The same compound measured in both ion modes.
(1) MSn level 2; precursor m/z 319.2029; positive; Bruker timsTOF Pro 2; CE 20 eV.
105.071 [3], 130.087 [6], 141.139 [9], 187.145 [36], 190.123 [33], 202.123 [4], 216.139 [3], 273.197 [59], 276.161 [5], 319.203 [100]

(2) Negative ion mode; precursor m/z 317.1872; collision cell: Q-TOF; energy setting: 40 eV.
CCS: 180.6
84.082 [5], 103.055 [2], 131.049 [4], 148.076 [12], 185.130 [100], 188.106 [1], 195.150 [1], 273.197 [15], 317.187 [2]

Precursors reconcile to 318.1956 from 319.2029 as [M+H]+, 318.1945 from 317.1872 as [M-H]-.
Question: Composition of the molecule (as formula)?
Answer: C18H26N2O3
Question: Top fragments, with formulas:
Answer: from the [M+H]+ precursor, 273.197 C17H25N2O+, 190.123 C12H16NO+, 187.145 C9H19N2O2+, 141.139 C8H17N2+, 130.087 C6H12NO2+
Question: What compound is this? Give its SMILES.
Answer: CCC(C(=O)O)N1CCCN(C(=O)CCc2ccccc2)CC1
Question: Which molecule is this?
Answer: 2-[4-(3-phenylpropanoyl)-1,4-diazepan-1-yl]butanoic acid
